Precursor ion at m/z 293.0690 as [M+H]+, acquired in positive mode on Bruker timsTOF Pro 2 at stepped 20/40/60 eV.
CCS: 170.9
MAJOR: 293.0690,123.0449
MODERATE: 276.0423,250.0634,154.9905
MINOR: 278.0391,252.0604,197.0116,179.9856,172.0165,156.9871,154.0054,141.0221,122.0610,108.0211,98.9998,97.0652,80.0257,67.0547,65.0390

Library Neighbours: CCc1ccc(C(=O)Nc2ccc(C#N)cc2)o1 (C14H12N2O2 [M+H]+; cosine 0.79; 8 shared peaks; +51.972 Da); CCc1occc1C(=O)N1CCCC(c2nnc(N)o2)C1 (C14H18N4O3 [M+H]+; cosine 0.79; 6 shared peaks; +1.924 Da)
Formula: C14H13ClN2O3
Fragments: 276.0423 C14H11ClNO3+; 250.0634 C13H13ClNO2+; 123.0449 C7H7O2+; 67.0547 C5H7+
Groups: amide; benzene ring; furan; aryl chloride
Smiles: CCc1ccc(C(=O)Nc2ccc(C(N)=O)c(Cl)c2)o1
